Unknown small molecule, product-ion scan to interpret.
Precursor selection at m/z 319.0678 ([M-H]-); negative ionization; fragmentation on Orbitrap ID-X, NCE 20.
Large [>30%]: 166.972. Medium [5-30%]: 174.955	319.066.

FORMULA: C16H17ClN2OS
NAME: Encenicline
SMILES: Clc1cccc2cc(C(=O)NC3CN4CCC3CC4)sc12
